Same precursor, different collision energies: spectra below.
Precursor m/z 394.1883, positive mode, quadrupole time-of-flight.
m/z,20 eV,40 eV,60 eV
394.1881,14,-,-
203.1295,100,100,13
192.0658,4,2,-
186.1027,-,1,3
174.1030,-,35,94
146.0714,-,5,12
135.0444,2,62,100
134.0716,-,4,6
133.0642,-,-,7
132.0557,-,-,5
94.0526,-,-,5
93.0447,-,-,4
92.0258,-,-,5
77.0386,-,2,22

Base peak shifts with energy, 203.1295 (C11H15N4+) first, then 135.0444 (C8H7O2+) at the top of the ramp.
adduct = [M+H]+
formula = C21H23N5O3
smiles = n12ccccc1nnc2C1CCCN(C(=O)CNC(=O)c2ccccc2OC)C1
